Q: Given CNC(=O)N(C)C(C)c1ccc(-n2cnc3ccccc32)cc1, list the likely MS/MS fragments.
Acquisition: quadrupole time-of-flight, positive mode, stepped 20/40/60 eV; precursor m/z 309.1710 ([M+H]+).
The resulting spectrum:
92.0507	4
119.0718	6
193.0769	2
194.0849	10
195.0922	13
206.0847	4
221.1079	72
222.1070	78
236.1192	3
237.1270	6
252.1506	67
309.1719	100
